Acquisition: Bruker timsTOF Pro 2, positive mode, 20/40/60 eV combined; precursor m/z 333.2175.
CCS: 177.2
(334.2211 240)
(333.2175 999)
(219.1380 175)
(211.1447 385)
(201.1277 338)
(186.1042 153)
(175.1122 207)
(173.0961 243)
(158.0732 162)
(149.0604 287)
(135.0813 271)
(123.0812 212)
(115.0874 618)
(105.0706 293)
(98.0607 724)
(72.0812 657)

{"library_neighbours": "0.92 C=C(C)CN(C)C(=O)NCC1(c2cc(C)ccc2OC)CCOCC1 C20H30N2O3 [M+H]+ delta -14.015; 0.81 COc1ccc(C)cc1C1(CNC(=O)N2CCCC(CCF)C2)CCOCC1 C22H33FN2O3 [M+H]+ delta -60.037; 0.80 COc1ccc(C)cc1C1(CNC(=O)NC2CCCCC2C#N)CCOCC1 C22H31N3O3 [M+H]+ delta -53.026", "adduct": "[M+H]+", "formula": "C19H28N2O3", "precursor_ion": "C19H29N2O3+", "fragments": "211.1447 C11H19N2O2+; 201.1277 C14H17O+; 115.0874 C5H11N2O+; 98.0607 C5H8NO+; 72.0812 C4H10N+", "groups": "methoxy, urea, benzene ring", "smiles": "C=CCN(C)C(=O)NCC1(c2cc(C)ccc2OC)CCOCC1"}
